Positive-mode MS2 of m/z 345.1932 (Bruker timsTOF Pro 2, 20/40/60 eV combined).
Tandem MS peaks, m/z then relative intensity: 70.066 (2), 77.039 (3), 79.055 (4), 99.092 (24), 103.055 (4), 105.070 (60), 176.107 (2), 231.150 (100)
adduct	[M+H]+
formula	C18H24N4O3
name	(2S)-1-(4-{[3-(methoxymethyl)-1,2,4-oxadiazol-5-yl]methyl}piperazin-1-yl)-2-phenylpropan-1-one
smiles	CC(C(=O)N1CCN(Cc2nc(COC)no2)CC1)c1ccccc1
